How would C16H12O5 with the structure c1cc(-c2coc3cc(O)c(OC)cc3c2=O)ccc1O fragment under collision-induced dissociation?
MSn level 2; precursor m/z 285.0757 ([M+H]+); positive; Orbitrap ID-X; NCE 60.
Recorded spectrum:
(99.006 : 199)
(118.041 : 296)
(124.015 : 135)
(125.023 : 103)
(141.070 : 178)
(168.057 : 303)
(169.065 : 292)
(186.068 : 90)
(196.052 : 149)
(197.060 : 355)
(213.055 : 119)
(214.063 : 121)
(225.055 : 186)
(229.086 : 105)
(242.058 : 999)
(270.053 : 475)
